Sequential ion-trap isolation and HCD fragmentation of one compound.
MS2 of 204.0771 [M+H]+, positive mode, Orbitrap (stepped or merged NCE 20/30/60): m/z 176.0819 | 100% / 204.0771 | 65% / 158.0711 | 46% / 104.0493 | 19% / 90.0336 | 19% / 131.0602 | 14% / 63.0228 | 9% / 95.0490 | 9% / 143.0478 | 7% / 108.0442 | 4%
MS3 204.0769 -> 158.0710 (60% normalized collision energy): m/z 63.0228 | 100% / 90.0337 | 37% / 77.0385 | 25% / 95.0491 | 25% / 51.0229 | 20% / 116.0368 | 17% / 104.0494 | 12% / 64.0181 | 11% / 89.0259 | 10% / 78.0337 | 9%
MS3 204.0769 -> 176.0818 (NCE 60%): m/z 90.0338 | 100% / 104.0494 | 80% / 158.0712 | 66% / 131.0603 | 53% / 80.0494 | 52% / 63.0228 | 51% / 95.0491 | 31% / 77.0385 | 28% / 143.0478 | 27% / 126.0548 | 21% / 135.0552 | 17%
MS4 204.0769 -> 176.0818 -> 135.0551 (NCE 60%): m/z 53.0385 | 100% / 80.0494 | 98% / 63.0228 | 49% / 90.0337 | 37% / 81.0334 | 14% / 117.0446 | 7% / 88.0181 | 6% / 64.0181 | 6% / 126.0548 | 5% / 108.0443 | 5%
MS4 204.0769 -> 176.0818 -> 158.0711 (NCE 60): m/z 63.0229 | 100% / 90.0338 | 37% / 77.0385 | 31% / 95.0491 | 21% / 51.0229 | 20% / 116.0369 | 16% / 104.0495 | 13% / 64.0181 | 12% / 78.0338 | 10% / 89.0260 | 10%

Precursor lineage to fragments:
C10H10N3O2+ -(CH2O2)-> C9H8N3+
C10H10N3O2+ -(CO)-> C9H10N3O+ -(C2H3N)-> C7H7N2O+
C10H10N3O2+ -(CO)-> C9H10N3O+ -(H2O)-> C9H8N3+
formula	C10H9N3O2
smiles	Cn1cc(-c2ccc(C(=O)O)nc2)cn1
